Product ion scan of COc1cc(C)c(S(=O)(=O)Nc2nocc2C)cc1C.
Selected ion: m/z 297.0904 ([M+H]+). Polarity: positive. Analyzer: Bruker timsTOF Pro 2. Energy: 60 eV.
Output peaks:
**30-100%** 77.040 [C6H5+],91.055 [C7H7+]
**5-30%** 79.055,103.055 [C8H7+],105.071 [C8H9+],119.050 [C8H7O+],120.058 [C8H8O+],121.066 [C8H9O+],135.081 [C9H11O+]
**0-5%** 93.070 [C7H9+],108.058,123.081 [C8H11O+],151.076
